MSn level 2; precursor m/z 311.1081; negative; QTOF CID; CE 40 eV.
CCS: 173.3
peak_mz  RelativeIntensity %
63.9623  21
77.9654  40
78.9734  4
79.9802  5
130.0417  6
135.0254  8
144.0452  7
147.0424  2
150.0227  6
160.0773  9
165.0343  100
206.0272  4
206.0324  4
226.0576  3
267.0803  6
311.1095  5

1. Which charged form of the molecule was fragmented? [M-H]-
2. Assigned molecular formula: C14H20N2O4S
3. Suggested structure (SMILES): COc1cccc2c1CCC2NS(=O)(=O)N1CCOCC1
